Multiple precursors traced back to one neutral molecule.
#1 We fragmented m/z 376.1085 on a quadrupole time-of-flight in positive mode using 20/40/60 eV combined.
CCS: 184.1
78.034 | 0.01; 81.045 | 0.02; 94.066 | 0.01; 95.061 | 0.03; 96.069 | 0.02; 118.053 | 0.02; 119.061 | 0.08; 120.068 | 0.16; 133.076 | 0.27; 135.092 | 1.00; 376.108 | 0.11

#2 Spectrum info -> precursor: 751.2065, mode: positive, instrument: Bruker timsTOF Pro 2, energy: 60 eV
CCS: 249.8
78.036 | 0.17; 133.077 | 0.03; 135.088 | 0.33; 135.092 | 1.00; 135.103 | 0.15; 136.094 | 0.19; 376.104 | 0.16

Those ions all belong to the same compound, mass 375.1012 from 376.1085 as [M+H]+, 375.0996 from 751.2065 as [2M+H]+.
MolecularFormula:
C16H17N5O4S
Top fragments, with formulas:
from the [M+H]+ precursor, 135.092 C8H11N2+; 133.076 C8H9N2+; 120.068 C7H8N2+; 119.061 C7H7N2+
Tentative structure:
c12cc(S(=O)(=O)NC(c3nccn3C)C3CC3)ccc1[nH]c(=O)[nH]c2=O
